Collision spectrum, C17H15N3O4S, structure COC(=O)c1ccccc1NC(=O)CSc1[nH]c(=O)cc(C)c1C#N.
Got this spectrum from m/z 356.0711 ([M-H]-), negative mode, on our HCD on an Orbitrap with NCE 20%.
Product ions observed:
30-100%:
136.0393 179.0271 205.0061 282.0866
5-30%:
165.0113 250.0605 324.0428 356.0690
0-5%:
90.9850 133.0397 152.0161 177.0114
